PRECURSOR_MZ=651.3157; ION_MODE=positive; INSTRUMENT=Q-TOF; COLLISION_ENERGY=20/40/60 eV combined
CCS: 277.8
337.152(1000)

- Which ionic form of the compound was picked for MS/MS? [2M+Na]+
- what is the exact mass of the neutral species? 314.1630
- Deduce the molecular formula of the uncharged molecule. C18H22N2O3
- Assigned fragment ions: 337.152 C18H22N2NaO3+
